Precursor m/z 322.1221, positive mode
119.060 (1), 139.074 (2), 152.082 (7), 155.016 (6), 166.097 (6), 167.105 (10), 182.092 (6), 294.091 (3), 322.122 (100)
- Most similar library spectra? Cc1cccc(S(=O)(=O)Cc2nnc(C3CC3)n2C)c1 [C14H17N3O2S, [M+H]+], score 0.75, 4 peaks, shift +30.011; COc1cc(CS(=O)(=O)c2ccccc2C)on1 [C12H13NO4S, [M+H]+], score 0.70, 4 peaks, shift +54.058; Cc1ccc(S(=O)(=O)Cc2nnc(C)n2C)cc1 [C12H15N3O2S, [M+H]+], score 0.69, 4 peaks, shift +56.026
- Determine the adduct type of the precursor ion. [M+H]+
- Possible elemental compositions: C15H19N3O3S (+0.3 ppm), C10H22F3N3OS2 (-2.5 ppm), C8H22ClFN5O3P (+4.8 ppm); 27 CHNOPSFCl formulas within 5 ppm
- What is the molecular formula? C15H19N3O3S
- Main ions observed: 167.105 C8H13N3O+, 166.097 C8H12N3O+, 155.016 C7H7O2S+, 152.082 C7H10N3O+
- Rings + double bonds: 8
- Does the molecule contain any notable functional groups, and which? methoxy; sulfonamide; benzene ring; pyrimidine
- Structure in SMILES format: CCN(c1nc(C)cc(OC)n1)S(=O)(=O)c1ccc(C)cc1
- Which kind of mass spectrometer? Orbitrap ID-X
- Collision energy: NCE 20%
